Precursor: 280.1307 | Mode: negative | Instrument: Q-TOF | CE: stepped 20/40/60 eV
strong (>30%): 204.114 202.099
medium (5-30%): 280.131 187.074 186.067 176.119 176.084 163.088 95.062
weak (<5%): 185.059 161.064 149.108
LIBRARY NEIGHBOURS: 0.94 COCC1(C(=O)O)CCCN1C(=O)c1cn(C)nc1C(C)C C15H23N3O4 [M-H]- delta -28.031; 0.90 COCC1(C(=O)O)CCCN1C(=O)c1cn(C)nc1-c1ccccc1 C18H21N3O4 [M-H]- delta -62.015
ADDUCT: [M-H]-
CANDIDATE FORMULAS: C13H25ClFNS (-0.2 ppm), C13H19N3O4 (+1.5 ppm), C14H15N7 (-3.3 ppm), C16H18F3N (-4.1 ppm), C11H16FN7O (-7.3 ppm); 16 CHNOPSFCl formulas within 10 ppm
FORMULA: C13H19N3O4
SMILES: C1CCN(C(=O)c2cn(C)nc2C)C1(COC)C(=O)O
